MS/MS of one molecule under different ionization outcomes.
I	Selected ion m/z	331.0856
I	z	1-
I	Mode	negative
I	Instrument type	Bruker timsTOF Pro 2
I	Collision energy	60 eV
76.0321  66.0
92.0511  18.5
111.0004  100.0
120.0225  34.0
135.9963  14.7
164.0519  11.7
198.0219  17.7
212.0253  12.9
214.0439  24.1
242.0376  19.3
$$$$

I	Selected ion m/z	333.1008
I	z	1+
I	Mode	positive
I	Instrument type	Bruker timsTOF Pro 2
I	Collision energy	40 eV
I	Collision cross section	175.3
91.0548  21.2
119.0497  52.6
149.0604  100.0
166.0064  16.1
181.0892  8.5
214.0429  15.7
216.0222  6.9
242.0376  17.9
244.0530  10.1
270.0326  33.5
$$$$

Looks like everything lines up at 332.0929 from 331.0856 as [M-H]-; 332.0935 from 333.1008 as [M+H]+ neutral.
Question: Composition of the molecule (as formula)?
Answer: C17H17ClN2O3
Question: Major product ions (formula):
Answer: from the [M+H]+ precursor, 270.0326 C15H9ClNO2+; 242.0376 C14H9ClNO+; 149.0604 C9H9O2+; 119.0497 C8H7O+; 91.0548 C7H7+
Question: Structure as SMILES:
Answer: c1c(CNc2ccc(Cl)cc2C(=O)NC)cccc1C(=O)OC
